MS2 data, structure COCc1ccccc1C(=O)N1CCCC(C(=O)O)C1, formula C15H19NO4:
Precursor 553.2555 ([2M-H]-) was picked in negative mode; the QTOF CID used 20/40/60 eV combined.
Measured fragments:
- 132.0449 ... 26
- 200.1079 ... 10
- 232.1348 ... 23
- 276.1245 ... 100
